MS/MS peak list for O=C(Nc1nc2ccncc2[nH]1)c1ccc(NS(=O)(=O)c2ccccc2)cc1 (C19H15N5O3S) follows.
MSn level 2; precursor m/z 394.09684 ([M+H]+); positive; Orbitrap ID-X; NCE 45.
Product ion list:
mz,intensity,formula
95.04894,2,
119.03642,12,C7H5NO+
120.04421,29,C7H6NO+
134.05853,24,C6H6N4+
135.06632,84,C6H7N4+
136.05040,8,
141.00035,3,C6H5O2S+
224.09308,5,C12H10N5+
225.10089,2,
235.08525,12,
253.09578,100,
260.03742,64,C13H10NO3S+
